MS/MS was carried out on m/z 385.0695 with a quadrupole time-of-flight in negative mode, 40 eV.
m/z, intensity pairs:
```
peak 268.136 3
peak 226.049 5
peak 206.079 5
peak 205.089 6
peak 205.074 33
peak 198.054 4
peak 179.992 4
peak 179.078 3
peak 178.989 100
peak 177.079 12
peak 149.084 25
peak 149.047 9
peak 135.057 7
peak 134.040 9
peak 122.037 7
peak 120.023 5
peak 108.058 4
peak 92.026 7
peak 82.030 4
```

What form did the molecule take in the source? [M-H]-
Computed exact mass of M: 386.0757
Deduce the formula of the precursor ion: C16H13ClF3N4O2-
Which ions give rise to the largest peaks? 226.049 C11H7F3NO-; 205.074 C9H9N4O2-; 198.054 C10H7F3N-; 178.989 C7H3ClF3-; 149.084 C7H9N4-; 149.047 C6H5N4O-; 135.057 C7H7N2O-; 92.026 C4H2N3-
Formula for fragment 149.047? C6H5N4O-
Loss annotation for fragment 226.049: C5H6ClN3O
Q: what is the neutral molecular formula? C16H14ClF3N4O2
Compute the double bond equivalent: 10
Identify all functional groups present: amide; lactam; benzene ring; pyrazole; trifluoromethyl; aryl chloride
Give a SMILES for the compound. FC(F)(F)c1ccc(C(=O)NC2CCN(c3cnn(C)c3)C2=O)c(Cl)c1
